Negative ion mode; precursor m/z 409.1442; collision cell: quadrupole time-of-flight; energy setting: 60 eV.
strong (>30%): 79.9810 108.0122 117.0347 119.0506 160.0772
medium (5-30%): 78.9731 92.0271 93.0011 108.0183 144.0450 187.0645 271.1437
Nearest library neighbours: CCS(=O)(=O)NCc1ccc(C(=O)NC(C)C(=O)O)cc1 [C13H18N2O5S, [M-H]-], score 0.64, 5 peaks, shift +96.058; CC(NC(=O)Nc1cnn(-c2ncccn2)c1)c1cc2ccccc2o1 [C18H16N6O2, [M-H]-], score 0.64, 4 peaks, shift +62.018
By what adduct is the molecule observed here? [M+HCOO]-
Neutral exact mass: 364.1457
Formulas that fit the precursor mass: C18H24N2O4S (+0.9 ppm), C8H26Cl2N10S (+5.6 ppm), C8H23ClF2N10S (-6.7 ppm), C10H25FN4O7S (+8.8 ppm), C14H25F4O4P (+9.2 ppm); 91 CHNOPSFCl formulas within 10 ppm
Which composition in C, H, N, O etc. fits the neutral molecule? C18H24N2O4S
SMILES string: CCS(=O)(=O)N1CCC(C(=O)NC(C)c2cc3ccccc3o2)CC1
What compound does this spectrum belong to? N-[1-(1-benzofuran-2-yl)ethyl]-1-(ethanesulfonyl)piperidine-4-carboxamide
